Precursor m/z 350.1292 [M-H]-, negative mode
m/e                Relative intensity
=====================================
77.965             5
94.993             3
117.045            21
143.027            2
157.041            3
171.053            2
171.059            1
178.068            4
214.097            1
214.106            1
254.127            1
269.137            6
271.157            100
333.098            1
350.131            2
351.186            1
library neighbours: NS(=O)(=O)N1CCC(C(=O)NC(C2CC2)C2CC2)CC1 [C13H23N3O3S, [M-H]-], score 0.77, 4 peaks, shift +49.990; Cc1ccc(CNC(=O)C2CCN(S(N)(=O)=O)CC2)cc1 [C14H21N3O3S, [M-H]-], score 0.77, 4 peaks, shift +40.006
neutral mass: 351.1365
formula: C15H21N5O3S
smiles: N#Cc1cccc(NC(=O)CCN2CCC(NS(N)(=O)=O)CC2)c1
instrument: Bruker timsTOF Pro 2
collision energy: stepped 20/40/60 eV
ccs: 189.8
